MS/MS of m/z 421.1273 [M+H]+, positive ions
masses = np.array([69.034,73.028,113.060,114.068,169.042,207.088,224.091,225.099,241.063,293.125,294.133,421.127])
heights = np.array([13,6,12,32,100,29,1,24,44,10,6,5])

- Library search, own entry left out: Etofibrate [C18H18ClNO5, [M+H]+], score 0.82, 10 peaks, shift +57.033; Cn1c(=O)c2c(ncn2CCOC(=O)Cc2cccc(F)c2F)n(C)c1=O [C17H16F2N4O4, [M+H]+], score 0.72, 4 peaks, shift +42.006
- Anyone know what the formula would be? C19H21ClN4O5
- Molecular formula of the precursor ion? C19H22ClN4O5+
- Key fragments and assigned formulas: 293.125 C13H17N4O4+, 241.063 C12H14ClO3+, 225.099 C9H13N4O3+, 207.088 C9H11N4O2+, 169.042 C9H10ClO+, 114.068 C6H10O2+, 113.060 C6H9O2+, 69.034 C4H5O+
- Groups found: ester, benzene ring, imidazole, pyrimidine, aryl chloride
- Connectivity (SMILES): Cn1c(=O)c2c(ncn2CCOC(=O)C(C)(C)Oc2ccc(Cl)cc2)n(C)c1=O
- Name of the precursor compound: Etofylline clofibrate
- Instrument: Orbitrap ID-X
- Which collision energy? 20% (normalized)
